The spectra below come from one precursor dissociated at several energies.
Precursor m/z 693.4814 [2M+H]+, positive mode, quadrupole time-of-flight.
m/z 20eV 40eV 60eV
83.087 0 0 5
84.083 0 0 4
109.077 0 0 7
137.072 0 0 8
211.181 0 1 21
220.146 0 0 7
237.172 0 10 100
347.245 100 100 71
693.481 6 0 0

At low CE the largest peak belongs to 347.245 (C19H31N4O2+); by high CE, 237.172 (C12H21N4O+) is largest.
fragments	347.245 C19H31N4O2+, 237.172 C12H21N4O+, 211.181 C12H23N2O+
formula	C19H30N4O2
smiles	O=C(Cc1c(C)n[nH]c1C)N1CCC(NC(=O)C2CCCCC2)CC1
